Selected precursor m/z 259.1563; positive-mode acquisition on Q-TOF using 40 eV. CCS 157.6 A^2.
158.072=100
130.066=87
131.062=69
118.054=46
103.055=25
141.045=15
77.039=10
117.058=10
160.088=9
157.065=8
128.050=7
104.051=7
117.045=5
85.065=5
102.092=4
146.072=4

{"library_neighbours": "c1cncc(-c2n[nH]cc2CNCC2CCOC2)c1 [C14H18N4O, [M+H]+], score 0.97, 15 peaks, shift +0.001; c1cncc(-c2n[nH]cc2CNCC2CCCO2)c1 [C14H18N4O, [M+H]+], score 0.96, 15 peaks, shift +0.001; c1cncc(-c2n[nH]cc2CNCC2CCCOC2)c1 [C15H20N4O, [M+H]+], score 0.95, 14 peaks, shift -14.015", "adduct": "[M+H]+", "candidate_formulas": "C11H19FN4O2 (-0.7 ppm), C6H20ClFN8 (+2.6 ppm), C12H23N2O2P (-2.7 ppm), C14H18N4O (+3.7 ppm), C11H22N4OS (-9.3 ppm); 11 CHNOPSFCl formulas within 10 ppm", "formula": "C14H18N4O", "fragments": "160.088 C9H10N3+; 158.072 C9H8N3+; 141.045 C9H5N2+; 131.062 C8H7N2+; 118.054 C7H6N2+", "groups": "secondary amine, pyridine, pyrazole", "smiles": "c1cncc(-c2n[nH]cc2CNC2CCCOC2)c1"}
